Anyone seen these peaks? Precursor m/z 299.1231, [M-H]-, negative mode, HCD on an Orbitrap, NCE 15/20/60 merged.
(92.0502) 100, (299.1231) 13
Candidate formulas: C17H20N2OS (+2.5 ppm), C9H16N8O4 (+3.1 ppm), C9H24N4O3S2 (+4.6 ppm); 18 CHNOPSFCl formulas within 5 ppm. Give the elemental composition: C17H20N2OS. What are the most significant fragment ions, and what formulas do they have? 92.0502 C6H6N-. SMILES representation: O=C(NCC1(c2cccs2)CCCC1)Nc1ccccc1.
